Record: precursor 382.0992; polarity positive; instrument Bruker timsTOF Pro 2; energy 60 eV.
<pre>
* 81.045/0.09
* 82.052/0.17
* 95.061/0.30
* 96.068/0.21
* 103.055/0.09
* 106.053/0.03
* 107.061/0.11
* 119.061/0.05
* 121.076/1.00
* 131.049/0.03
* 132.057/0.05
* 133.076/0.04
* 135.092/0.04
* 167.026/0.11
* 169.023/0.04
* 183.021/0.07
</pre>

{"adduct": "[M+H]+", "formula": "C17H20ClN3O3S", "smiles": "CC1Cc2cc(S(=O)(=O)NCC3CCc4nccn4C3)cc(Cl)c2O1"}
